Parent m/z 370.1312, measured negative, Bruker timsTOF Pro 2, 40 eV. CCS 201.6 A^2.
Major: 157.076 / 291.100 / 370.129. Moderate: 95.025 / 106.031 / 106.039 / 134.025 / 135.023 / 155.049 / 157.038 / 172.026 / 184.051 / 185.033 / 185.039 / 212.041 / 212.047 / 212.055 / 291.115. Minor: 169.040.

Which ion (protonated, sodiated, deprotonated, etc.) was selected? [M-H]-
Which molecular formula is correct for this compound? C21H17N5O2
Report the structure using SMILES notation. Cc1nc2ccc(C(=O)Nc3ccc(Oc4cnccn4)cc3)cc2nc1C
